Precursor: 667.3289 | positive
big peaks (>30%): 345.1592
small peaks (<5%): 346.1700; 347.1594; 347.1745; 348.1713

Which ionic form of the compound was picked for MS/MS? [2M+Na]+
Empirical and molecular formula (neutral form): C17H23FN2O3
Index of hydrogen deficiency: 7
Instrument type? Bruker timsTOF Pro 2
Which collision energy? 20/40/60 eV combined
